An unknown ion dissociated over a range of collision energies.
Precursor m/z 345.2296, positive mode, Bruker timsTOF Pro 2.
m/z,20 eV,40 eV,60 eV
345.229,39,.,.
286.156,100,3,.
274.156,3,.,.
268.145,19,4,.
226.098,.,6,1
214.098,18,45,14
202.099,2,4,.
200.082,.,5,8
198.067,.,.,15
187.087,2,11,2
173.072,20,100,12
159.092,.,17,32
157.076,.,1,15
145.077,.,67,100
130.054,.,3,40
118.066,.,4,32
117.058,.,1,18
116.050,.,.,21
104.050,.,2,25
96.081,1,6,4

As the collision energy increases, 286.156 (C16H20N3O2+) gives way to 145.077 (C9H9N2+) as the dominant ion.
Q: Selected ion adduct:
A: [M+H]+
Q: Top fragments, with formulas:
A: 286.156 C16H20N3O2+, 268.145 C16H18N3O+, 214.098 C12H12N3O+, 198.067 C11H8N3O+, 187.087 C11H11N2O+, 173.072 C10H9N2O+, 159.092 C10H11N2+, 157.076 C10H9N2+
Q: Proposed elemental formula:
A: C19H28N4O2
Q: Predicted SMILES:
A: CC(C)NC1(CO)CCN(C(=O)c2cc(C#N)cc(N(C)C)c2)CC1
Q: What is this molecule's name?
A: 3-(dimethylamino)-5-[4-(hydroxymethyl)-4-[(propan-2-yl)amino]piperidine-1-carbonyl]benzonitrile
